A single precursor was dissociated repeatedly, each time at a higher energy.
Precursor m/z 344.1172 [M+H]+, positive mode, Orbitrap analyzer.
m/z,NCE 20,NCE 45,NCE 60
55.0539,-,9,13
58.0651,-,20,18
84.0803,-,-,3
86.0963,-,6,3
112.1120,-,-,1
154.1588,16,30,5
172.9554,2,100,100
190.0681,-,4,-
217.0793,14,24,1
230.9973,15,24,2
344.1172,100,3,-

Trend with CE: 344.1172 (C17H24Cl2NO2+) dominant early, 172.9554 (C7H3Cl2O+) dominant late.
Exercise: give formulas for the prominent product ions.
230.9973 C10H9Cl2O2+, 172.9554 C7H3Cl2O+, 154.1588 C10H20N+, 58.0651 C3H8N+, 55.0539 C4H7+
Predicted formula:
C17H23Cl2NO2
Structure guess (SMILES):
N1(CC(C)OC(=O)c2ccc(Cl)cc2Cl)C(C)CCCC1C
Proper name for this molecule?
1-(2,6-dimethylpiperidin-1-yl)propan-2-yl 2,4-dichlorobenzoate
